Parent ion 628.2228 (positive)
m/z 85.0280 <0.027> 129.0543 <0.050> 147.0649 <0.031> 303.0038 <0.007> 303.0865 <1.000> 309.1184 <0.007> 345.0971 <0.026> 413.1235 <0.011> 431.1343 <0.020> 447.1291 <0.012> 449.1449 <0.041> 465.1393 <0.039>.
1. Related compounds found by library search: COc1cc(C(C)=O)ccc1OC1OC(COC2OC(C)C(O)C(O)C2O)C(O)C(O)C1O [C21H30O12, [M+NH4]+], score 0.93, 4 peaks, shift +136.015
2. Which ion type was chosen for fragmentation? [M+NH4]+
3. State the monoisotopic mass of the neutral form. 610.1898
4. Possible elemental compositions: C28H34O15 (-1.3 ppm), C25H40ClN2O9PS (+1.5 ppm), C25H38Cl2F5N2O3P (-4.5 ppm); 448 CHNOPSFCl formulas within 5 ppm
5. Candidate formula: C28H34O15
6. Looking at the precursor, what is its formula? C28H38NO15+
7. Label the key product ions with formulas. 465.1393 C22H25O11+; 449.1449 C22H25O10+; 303.0865 C16H15O6+; 147.0649 C6H11O4+; 129.0543 C6H9O3+
8. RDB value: 12
9. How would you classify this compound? Phenylpropanoids and polyketides > Flavonoids > Flavonoid glycosides
10. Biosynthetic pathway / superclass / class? Shikimates and Phenylpropanoids; Flavonoids
11. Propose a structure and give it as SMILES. COc1ccc(C2CC(=O)c3c(O)cc(OC4OC(CO)C(O)C(O)C4OC4OC(C)C(O)C(O)C4O)cc3O2)cc1O
12. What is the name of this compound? Neohesperidin
13. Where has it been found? Citrus reticulata, Citrus deliciosa, Citrus maxima, Citrus japonica and 10 more
14. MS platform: Orbitrap ID-X
15. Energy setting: 15% (normalized)
